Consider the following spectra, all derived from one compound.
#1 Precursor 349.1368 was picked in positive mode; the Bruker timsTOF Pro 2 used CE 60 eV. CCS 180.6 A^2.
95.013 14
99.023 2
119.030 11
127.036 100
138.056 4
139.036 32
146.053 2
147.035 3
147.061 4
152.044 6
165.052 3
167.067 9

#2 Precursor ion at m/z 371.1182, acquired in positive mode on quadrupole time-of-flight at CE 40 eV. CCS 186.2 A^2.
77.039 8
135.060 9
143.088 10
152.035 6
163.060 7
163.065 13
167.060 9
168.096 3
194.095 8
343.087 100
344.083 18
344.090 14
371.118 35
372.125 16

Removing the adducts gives 348.1295 from 349.1368 as [M+H]+, 348.1290 from 371.1182 as [M+Na]+.
MolecularFormula: C18H18F2N2O3. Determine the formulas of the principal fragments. from the [M+Na]+ precursor, 343.087 C16H14F2N2NaO3+, 163.060 C7H10NNaO2+, 135.060 C9H8F+, 77.039 C6H5+. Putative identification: N-(2-{[1-(2,4-difluorophenyl)cyclobutyl]formamido}ethyl)furan-2-carboxamide. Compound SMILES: O=C(NCCNC(=O)C1(c2ccc(F)cc2F)CCC1)c1ccco1.
